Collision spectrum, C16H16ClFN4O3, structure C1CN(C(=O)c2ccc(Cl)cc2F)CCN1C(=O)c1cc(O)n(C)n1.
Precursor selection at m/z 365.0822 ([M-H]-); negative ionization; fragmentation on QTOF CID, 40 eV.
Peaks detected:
108.984	34
123.054	5
128.991	100
166.062	24
191.095	6
192.079	4
276.017	5
365.081	6
Collision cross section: 218.5
